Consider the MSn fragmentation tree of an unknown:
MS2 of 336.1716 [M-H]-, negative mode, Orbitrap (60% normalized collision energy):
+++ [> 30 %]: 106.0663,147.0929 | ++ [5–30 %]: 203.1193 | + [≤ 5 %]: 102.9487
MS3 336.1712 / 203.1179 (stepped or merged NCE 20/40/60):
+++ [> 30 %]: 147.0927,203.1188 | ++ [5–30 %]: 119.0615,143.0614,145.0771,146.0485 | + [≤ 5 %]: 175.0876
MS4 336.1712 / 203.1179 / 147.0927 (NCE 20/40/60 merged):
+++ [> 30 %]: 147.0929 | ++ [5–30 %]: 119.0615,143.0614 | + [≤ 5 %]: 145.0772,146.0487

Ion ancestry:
C20H22N3O2-, minus C8H7NO gives C12H15N2O-, minus C3H4O gives C9H11N2-
- Provide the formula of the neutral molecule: C20H23N3O2
- Structure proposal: CCC(=O)N1CCCc2ccc(NC(=O)Nc3cccc(C)c3)cc21
